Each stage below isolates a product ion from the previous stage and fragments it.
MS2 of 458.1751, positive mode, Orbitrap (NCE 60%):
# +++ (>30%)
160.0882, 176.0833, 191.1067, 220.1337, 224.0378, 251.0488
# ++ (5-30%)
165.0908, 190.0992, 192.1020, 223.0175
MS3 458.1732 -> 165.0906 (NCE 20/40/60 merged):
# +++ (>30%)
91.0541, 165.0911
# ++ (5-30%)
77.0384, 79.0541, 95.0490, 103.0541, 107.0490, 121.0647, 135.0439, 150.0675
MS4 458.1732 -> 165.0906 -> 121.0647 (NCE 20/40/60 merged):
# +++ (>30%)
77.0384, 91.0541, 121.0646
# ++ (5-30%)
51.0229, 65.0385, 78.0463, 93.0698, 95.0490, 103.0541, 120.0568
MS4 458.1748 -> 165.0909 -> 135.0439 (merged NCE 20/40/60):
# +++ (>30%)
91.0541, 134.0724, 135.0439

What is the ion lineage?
C23H28N3O5S+ -(C13H15N3O3S)-> C10H13O2+ -(C2H4O)-> C8H9O+
C23H28N3O5S+ -(C13H15N3O3S)-> C10H13O2+ -(C2H6)-> C8H7O2+
adduct: [M+H]+
formula: C23H27N3O5S
smiles: N1(Cc2nc3sc(C(=O)OCC)c(C)c3c(=O)[nH]2)CCc2cc(OC)c(OC)cc2C1C
